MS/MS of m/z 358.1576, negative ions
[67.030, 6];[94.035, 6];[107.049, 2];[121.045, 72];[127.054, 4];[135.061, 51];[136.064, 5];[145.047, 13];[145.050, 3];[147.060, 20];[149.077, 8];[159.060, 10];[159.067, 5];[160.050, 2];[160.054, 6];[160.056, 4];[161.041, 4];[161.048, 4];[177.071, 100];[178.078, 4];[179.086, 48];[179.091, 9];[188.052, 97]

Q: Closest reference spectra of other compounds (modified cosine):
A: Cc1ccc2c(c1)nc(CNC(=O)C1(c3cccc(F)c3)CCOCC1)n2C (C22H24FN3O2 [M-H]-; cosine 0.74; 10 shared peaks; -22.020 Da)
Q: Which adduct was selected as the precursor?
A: [M-H]-
Q: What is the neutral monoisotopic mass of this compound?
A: 359.1645
Q: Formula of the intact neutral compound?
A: C19H22FN3O3
Q: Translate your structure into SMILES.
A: O=C(NC1CC(O)C1n1cccn1)C1(c2cccc(F)c2)CCOCC1
Q: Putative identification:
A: 4-(3-fluorophenyl)-N-[(1S,2R,3R)-3-hydroxy-2-(1H-pyrazol-1-yl)cyclobutyl]oxane-4-carboxamide
Q: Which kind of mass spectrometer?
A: Bruker timsTOF Pro 2
Q: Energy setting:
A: 60 eV
Q: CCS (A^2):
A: 178.6
